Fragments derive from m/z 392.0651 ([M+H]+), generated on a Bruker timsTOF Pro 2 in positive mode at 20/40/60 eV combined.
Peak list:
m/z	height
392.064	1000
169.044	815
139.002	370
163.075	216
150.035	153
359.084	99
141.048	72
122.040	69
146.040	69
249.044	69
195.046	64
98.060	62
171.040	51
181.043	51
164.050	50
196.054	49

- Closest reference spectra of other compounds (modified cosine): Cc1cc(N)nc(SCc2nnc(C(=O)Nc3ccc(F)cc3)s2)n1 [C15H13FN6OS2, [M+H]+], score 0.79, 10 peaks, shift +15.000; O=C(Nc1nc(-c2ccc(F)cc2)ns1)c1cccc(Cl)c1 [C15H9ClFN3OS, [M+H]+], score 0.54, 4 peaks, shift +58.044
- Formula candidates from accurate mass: C16H14FN5O2S2 (+1.4 ppm), C11H23ClN3O4PS2 (+5.7 ppm), C12H11F6N3O5 (-6.3 ppm), C12H17Cl2F6NO2 (+9.6 ppm); 190 CHNOPSFCl formulas within 10 ppm
- Which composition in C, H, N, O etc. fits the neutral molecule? C16H14FN5O2S2
- Annotated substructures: amide; thioether; benzene ring; pyrimidine; aryl fluoride
- Structure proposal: Cc1nc(SCc2nnc(C(=O)Nc3ccc(F)cc3)s2)nc(O)c1C
- Which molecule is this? N-(4-fluorophenyl)-5-{[(4-hydroxy-5,6-dimethylpyrimidin-2-yl)sulfanyl]methyl}-1,3,4-thiadiazole-2-carboxamide
